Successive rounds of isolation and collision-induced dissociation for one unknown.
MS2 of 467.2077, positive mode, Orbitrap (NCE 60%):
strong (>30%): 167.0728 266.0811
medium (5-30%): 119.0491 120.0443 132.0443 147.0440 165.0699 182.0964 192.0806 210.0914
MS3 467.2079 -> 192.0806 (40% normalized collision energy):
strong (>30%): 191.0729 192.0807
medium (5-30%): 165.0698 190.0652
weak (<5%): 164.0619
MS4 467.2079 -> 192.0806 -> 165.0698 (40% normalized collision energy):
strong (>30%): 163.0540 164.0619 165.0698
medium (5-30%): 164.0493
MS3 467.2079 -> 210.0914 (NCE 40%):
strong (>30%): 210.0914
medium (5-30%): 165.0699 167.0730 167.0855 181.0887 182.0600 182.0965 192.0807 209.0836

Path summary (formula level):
C28H27N4O3+ -(C14H17N3O3)-> C14H10N+ -(CHN)-> C13H9+
C28H27N4O3+ -(C14H15N3O2)-> C14H12NO+
adduct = [M+H]+
formula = C28H26N4O3
smiles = c1cc(NC(=O)C2Cc3ccccc3O2)cc(C(=O)N2CCC(c3c[nH]c4ncccc34)CC2)c1
